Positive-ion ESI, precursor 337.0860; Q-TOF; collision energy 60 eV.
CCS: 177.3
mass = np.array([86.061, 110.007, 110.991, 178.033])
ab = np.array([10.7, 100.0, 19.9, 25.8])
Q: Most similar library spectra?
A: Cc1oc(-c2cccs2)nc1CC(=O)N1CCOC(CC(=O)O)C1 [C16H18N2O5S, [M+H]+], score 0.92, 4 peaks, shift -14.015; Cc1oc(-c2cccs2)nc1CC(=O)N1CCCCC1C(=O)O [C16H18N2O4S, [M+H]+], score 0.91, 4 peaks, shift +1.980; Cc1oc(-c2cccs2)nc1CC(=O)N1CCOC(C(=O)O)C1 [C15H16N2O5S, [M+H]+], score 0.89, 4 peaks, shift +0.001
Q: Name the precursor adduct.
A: [M+H]+
Q: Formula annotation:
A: C15H16N2O5S
Q: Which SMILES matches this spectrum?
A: Cc1oc(-c2cccs2)nc1CC(=O)N1CCOCC1C(=O)O
